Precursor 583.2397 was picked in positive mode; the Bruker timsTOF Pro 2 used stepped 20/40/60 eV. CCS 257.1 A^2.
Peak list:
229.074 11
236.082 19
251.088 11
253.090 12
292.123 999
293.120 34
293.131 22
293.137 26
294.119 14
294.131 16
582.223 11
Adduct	[2M+H]+
Formula	C13H17N5OS
Fragments	292.123 C13H18N5OS+
